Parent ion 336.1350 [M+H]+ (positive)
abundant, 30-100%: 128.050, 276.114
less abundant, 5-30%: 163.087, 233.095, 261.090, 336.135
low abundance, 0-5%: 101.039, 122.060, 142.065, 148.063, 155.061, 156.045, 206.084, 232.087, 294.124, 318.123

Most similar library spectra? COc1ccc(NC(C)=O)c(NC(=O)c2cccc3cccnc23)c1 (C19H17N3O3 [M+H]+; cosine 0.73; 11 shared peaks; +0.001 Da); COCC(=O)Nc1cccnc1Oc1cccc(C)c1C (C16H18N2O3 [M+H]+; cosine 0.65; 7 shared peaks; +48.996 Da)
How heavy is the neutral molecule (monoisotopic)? 335.1270
Which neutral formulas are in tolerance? C19H17N3O3 (+2.2 ppm), C11H18F5N3O3 (+2.7 ppm), C9H23FN3O7P (+5.8 ppm), C14H17F4N3O2 (+6.1 ppm), C9H18ClF4N7 (+8.6 ppm); 60 CHNOPSFCl formulas within 10 ppm
So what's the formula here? C19H17N3O3
Assigned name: N-(2-acetamido-5-methoxyphenyl)isoquinoline-1-carboxamide
Structure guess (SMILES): COc1ccc(NC(C)=O)c(NC(=O)c2nccc3ccccc23)c1
Which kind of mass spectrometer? Bruker timsTOF Pro 2
Energy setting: stepped 20/40/60 eV
Collision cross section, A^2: 171.5
